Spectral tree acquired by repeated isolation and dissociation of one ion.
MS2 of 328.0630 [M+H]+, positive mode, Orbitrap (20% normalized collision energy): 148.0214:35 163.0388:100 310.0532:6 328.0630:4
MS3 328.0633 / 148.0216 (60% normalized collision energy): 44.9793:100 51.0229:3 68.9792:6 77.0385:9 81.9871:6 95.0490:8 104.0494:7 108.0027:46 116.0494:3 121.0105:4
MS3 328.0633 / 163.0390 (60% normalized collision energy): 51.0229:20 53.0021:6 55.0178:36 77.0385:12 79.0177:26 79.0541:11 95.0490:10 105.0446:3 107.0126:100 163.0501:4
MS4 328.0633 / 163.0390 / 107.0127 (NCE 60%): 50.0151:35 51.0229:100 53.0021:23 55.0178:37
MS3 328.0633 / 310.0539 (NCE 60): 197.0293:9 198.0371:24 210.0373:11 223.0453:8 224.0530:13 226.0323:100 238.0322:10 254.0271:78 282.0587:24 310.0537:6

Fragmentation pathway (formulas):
C17H14NO4S+, minus C9H8O4 gives C8H6NS+
C17H14NO4S+, minus C8H7NOS gives C9H7O3+, minus C3H4O gives C6H3O2+
C17H14NO4S+, minus H2O gives C17H12NO3S+
FORMULA: C17H13NO4S
SMILES: O=C(OCc1nc2ccccc2s1)c1ccc2c(c1)OCCO2
